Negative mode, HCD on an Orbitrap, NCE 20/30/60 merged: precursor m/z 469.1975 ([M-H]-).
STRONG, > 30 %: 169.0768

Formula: C24H25F3N6O
Fragments: 169.0768 C11H9N2-
Smiles: O=C(NC1CCN(c2ccc(C(F)(F)F)cn2)CC1)N1CC=C(c2c[nH]c3ncccc23)CC1
